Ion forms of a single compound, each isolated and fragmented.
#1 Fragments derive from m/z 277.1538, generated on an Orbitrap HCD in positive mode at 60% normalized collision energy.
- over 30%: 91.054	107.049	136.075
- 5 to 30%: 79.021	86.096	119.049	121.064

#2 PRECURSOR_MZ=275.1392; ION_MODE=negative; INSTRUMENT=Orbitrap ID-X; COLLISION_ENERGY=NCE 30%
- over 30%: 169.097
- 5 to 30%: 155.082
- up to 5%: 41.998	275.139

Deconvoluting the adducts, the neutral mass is 276.1465 from 277.1538 as [M+H]+; 276.1465 from 275.1392 as [M-H]-.
formula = C15H20N2O3
fragments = from the [M+H]+ precursor, 136.075 C8H10NO+; 119.049 C8H7O+; 107.049 C7H7O+; 91.054 C7H7+; 86.096 C5H12N+
smiles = CC(C)CC1NC(=O)C(Cc2ccc(O)cc2)NC1=O
